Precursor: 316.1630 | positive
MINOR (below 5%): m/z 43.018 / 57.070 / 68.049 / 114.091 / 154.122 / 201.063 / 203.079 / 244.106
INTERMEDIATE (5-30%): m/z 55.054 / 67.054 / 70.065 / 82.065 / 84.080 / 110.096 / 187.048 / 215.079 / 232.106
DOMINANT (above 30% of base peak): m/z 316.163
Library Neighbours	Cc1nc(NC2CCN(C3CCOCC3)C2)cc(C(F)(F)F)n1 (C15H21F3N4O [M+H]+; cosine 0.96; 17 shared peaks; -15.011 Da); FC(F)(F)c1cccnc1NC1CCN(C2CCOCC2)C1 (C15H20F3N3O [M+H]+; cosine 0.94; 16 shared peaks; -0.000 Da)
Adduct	[M+H]+
Formula	C15H20F3N3O
Fragments	215.079 C10H10F3N2+; 82.065 C5H8N+; 70.065 C4H8N+
Groups	tertiary amine; pyridine; pyrrolidine; trifluoromethyl
Smiles	FC(F)(F)c1ccnc(NC2CCN(C3CCOCC3)C2)c1
Instrument	Orbitrap ID-X
Collision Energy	merged NCE 20/45/60
